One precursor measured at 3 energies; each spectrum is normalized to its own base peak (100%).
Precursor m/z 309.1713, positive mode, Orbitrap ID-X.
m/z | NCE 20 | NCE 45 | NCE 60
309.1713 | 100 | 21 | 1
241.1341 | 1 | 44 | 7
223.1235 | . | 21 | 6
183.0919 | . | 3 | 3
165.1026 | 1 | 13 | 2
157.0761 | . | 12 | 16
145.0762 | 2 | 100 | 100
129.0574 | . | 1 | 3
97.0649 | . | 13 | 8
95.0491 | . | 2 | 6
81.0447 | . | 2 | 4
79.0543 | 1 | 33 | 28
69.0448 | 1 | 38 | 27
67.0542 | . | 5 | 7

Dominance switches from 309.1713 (C18H21N4O+) to 145.0762 (C9H9N2+) across the collision energy range.
ADDUCT	[M+H]+
FORMULA	C18H20N4O
SMILES	OC1CC(Cn2cccn2)CC1Nc1ccnc2ccccc12
